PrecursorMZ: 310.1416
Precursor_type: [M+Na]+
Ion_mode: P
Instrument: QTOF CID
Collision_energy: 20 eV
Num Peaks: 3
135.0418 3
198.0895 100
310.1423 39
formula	C17H21NO3
smiles	C(=O)(NC(C)(C(=O)O)C1CC1)C1CC1c1ccccc1C
